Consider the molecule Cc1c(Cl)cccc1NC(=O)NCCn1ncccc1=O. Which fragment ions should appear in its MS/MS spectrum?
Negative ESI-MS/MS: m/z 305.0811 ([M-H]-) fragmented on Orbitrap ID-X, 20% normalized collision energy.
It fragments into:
41.998 <130> = CNO-, 95.025 <541> = C4H3N2O-, 140.027 <1000> = C7H7ClN-, 209.049 <125> = C10H10ClN2O-, 305.082 <38> = C14H14ClN4O2-
